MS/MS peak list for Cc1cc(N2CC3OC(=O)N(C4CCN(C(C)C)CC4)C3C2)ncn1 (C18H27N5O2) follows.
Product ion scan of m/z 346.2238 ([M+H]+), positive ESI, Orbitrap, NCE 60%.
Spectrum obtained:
MZ <- c(84.0808, 126.1277, 160.0870, 56.0495, 55.0543, 221.1037, 124.1122, 82.0651, 42.0339, 67.0542, 72.0808, 58.0651, 70.0651, 69.0698, 133.0760, 68.0495, 122.0713)
h <- c(1000, 802, 688, 568, 242, 191, 85, 82, 69, 68, 54, 47, 36, 34, 28, 25, 24)
ion <- c("C5H10N+", "C8H16N+", "C9H10N3+", "C3H6N+", "C4H7+", "C10H13N4O2+", "C8H14N+", "C5H8N+", "C2H4N+", "C5H7+", "C4H10N+", "C3H8N+", "C4H8N+", "C5H9+", "C8H9N2+", "C4H6N+", "C6H8N3+")
